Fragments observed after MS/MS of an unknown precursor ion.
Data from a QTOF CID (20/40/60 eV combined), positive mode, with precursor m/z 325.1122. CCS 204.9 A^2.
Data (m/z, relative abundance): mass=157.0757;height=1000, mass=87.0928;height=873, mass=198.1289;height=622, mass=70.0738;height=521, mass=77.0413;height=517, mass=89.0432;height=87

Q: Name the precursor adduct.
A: [M+H]+
Q: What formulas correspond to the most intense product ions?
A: 157.0757 C10H9N2+
Q: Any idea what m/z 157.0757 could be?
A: C10H9N2+
Q: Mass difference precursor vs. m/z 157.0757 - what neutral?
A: C7H8N2OS
Q: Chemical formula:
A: C17H16N4OS
Q: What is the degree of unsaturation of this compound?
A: 12
Q: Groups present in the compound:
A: amide; benzene ring; pyrazole; thiazole
Q: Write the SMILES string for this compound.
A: O=C(NCc1ccc(-c2ccn[nH]2)cc1)c1cnc(C2CC2)s1
